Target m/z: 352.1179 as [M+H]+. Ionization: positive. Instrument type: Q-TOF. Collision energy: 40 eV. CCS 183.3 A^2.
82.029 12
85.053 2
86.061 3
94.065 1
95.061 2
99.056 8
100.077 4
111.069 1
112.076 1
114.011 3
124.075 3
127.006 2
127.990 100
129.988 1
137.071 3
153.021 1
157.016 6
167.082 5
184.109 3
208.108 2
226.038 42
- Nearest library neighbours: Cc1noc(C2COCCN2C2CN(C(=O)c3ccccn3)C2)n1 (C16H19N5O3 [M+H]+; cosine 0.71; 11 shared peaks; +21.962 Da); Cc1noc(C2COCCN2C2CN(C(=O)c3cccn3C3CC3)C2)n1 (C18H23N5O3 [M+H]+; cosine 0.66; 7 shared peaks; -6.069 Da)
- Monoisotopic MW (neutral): 351.1098
- What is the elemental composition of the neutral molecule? C15H18ClN5O3
- Neutral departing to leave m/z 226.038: C6H10N2O
- DBE: 9
- Report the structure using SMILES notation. Cc1noc(C2COCCN2C2CN(C(=O)c3cc(Cl)c[nH]3)C2)n1
